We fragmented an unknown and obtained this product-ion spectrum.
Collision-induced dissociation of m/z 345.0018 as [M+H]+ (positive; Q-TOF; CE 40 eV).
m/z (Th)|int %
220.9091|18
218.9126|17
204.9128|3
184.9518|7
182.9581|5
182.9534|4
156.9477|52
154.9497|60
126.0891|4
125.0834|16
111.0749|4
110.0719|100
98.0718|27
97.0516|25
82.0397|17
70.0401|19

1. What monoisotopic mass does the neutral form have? 343.9943
2. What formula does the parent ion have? C11H14BrN4O2S+
3. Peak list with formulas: 154.9497 C6H4Br+; 110.0719 C5H8N3+; 98.0718 C4H8N3+; 97.0516 C3H5N4+; 70.0401 C2H4N3+
4. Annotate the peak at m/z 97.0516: C3H5N4+
5. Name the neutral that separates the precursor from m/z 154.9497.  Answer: C5H10N4O2S
6. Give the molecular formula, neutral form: C11H13BrN4O2S
7. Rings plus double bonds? 7
8. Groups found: sulfonamide; benzene ring; aryl bromide
9. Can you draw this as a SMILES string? CCn1cnnc1CNS(=O)(=O)c1ccccc1Br
10. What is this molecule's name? 2-bromo-N-[(4-ethyl-4H-1,2,4-triazol-3-yl)methyl]benzene-1-sulfonamide
